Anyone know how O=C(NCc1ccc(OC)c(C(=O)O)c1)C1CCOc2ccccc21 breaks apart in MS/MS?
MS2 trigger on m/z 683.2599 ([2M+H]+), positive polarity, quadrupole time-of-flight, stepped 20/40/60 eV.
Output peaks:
133.066	6
162.091	4
165.055	88
324.122	100
342.135	95
